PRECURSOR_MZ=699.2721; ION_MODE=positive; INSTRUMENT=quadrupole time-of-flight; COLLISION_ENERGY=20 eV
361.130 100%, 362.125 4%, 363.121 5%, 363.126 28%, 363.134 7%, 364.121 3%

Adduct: [2M+Na]+
Neutral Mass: 338.1397
Formula: C17H23ClN2O3
